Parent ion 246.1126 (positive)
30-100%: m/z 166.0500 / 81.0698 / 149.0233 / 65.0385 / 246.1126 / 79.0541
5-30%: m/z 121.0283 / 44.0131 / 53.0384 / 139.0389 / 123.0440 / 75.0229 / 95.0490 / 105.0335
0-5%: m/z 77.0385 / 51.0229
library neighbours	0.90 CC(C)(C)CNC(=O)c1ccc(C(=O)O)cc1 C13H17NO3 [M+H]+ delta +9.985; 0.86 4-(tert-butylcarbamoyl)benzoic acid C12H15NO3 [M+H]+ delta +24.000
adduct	[M+H]+
neutral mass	245.1052
formula	C14H15NO3
smiles	O=C(O)c1cccc(C(=O)NC2CC=CCC2)c1
instrument	Orbitrap ID-X, MSn scans merged into one pseudo-MS2
collision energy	merged NCE 20/30/40/60
